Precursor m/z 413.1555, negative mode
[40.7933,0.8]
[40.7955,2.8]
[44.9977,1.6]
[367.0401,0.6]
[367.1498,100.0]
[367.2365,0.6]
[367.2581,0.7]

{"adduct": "[M+HCOO]-", "formula": "C16H19F3N6O", "fragments": "367.1498 C16H18F3N6O-", "neutral_losses": "CH2O2 (formic acid from the adduct) to 367.1498", "smiles": "Cn1nccc1-c1ccc(N2CCC(C(=O)NCC(F)(F)F)CC2)nn1", "instrument": "Orbitrap ID-X", "collision_energy": "NCE 15%"}
